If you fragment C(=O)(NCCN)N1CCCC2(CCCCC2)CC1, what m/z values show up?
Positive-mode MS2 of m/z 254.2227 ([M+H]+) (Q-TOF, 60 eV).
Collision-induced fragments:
>30%	109.1017 / 95.0861 / 81.0704 / 79.0548 / 67.0550
5-30%	93.0705 / 91.0548 / 77.0393
CCS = 167.5
